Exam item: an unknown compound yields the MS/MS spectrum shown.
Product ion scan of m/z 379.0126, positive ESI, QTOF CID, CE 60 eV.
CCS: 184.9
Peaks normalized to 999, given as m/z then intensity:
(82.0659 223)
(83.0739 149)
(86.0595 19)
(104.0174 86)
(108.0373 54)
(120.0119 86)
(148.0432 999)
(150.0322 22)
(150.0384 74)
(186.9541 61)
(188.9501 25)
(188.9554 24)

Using [M+H]+, the arithmetic 379.0126 - 1.0073 gives 378.0053 Da for M.
Elemental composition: C13H16BrFN2O3S, +1.1 ppm, RDBE 6.
Fragments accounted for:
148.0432 C5H10NO2S+, loss of C8H7BrFNO
120.0119 C3H6NO2S+, loss of C10H11BrFNO
108.0373 C7H5F+, loss of C6H12BrN2O3S
104.0174 C3H6NOS+, loss of C10H11BrFNO2
83.0739 C5H9N+, loss of C8H8BrFNO3S
82.0659 C5H8N+, loss of C8H9BrFNO3S
Annotated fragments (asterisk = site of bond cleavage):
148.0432 *CN1CCS(=O)(=O)CC1
108.0373 *Cc1cc(*)ccc1F
Compound: N-[(5-bromo-2-fluorophenyl)methyl]-2-(1,1-dioxo-1lambda6-thiomorpholin-4-yl)acetamide. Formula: C13H16BrFN2O3S. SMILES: O=C(CN1CCS(=O)(=O)CC1)NCc1cc(Br)ccc1F.
